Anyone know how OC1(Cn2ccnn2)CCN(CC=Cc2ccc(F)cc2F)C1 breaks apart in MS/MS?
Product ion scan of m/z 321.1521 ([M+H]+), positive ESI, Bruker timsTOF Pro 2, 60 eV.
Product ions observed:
101.0202 33
107.0297 39
127.0358 999
133.0452 931 C9H6F+
151.0358 410 C9H5F2+
153.0513 302 C9H7F2+
CCS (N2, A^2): 177.0
